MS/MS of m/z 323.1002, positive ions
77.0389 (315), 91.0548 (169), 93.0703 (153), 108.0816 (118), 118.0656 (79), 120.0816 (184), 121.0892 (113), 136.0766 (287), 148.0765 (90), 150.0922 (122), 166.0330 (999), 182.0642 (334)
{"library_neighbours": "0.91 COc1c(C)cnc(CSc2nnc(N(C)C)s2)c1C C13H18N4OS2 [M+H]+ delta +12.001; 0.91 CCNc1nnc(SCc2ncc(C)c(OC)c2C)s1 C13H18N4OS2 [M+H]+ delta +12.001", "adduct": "[M+H]+", "candidate_formulas": "C14H18N4OS2 (+2.2 ppm), C19H15FN2S (-3.3 ppm), C12H19ClF4O3 (-9.2 ppm); 72 CHNOPSFCl formulas within 10 ppm", "formula": "C14H18N4OS2", "fragments": "182.0642 C9H12NOS+; 166.0330 C8H8NOS+; 136.0766 C8H10NO+", "smiles": "COc1c(C)cnc(CSc2nnc(NC3CC3)s2)c1C", "instrument": "Bruker timsTOF Pro 2", "collision_energy": "60 eV", "ccs": "175.0"}
